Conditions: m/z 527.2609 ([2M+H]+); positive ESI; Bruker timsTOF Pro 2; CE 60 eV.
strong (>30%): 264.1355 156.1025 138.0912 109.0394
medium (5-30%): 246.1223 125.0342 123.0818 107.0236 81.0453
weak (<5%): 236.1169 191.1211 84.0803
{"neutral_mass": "263.1270", "formula": "C13H17N3O3", "fragments": "156.1025 C8H14NO2+, 109.0394 C5H5N2O+, 81.0453 C4H5N2+", "smiles": "O=C(O)CCC1CCCCN1C(=O)c1ccnnc1"}
